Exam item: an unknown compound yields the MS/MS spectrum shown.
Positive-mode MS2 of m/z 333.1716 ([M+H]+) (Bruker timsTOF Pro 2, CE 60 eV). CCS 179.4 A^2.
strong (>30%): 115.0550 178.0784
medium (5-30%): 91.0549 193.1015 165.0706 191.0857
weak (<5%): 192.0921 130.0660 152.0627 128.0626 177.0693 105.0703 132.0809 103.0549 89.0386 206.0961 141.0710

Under [M+H]+, neutral M equals 333.1716 - 1.0073 = 332.1643 Da.
42 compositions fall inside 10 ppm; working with C20H20N4O (+1.8 ppm; RDBE 13).
MS2 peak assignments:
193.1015 C15H13+, loss of C5H8N4O
191.0857 C15H11+, loss of C5H10N4O
178.0784 C14H10+, loss of C6H11N4O
165.0706 C13H9+, loss of C7H12N4O
130.0660 C9H8N+, loss of C11H13N3O
115.0550 C9H7+, loss of C11H14N4O
91.0549 C7H7+, loss of C13H14N4O; benzyl/tropylium
Which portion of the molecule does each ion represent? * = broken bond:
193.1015 *Cc1ccccc1C(C*)c1ccccc1
191.0857 *Cc1ccccc1C(C*)c1ccccc1
165.0706 *c1ccccc1C(*)c1ccccc1
130.0660 *C1CN(*)Cc2ccccc21
Formula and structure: C20H20N4O; O=C(CCn1cncn1)N1Cc2ccccc2C(c2ccccc2)C1
